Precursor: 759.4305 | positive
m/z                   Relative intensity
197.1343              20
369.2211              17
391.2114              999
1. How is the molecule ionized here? [2M+Na]+
2. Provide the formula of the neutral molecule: C21H28N4O2
3. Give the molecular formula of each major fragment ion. 391.2114 C21H28N4NaO2+
4. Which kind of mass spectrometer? Bruker timsTOF Pro 2
5. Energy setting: 60 eV
6. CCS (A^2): 270.7
